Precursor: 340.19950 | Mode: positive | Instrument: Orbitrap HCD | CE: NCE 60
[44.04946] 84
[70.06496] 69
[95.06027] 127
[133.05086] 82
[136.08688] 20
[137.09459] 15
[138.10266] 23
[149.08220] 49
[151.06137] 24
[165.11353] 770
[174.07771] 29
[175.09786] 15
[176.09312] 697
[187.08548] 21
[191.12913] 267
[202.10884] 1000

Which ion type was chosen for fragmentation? [M+H]+
Anyone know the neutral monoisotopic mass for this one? 339.1920
Which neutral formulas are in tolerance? C16H21N9 (+0.7 ppm), C14H30ClN3O4 (-0.8 ppm), C8H22F5N9 (+1.2 ppm), C13H22FN9O (-2.7 ppm), C15H25N5O4 (+4.6 ppm); 12 CHNOPSFCl formulas within 5 ppm
Formula: C16H21N9
Fragment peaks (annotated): 202.10884 C10H12N5+, 176.09312 C8H10N5+, 165.11353 C8H13N4+
Present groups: piperazine, pyrazole, pyrimidine
Can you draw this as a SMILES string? CN(C)c1cc(N2CCN(c3ncnc4c3cnn4C)CC2)ncn1
